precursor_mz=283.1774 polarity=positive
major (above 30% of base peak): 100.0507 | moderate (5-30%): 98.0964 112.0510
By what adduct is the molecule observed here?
[M+H]+
Which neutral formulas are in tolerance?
C13H22N4O3 (+3.3 ppm), C11H24F2N4S (+4.1 ppm), C8H23ClN8O (+6.3 ppm); 12 CHNOPSFCl formulas within 10 ppm
Identify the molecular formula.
C13H22N4O3
What's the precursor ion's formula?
C13H23N4O3+
Annotated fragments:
112.0510 C4H6N3O+; 100.0507 C3H6N3O+; 98.0964 C6H12N+
Translate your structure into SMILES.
COC1CN(C(=O)CCn2ncn(C)c2=O)CCC1C
Instrument:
Bruker timsTOF Pro 2
CE:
60 eV
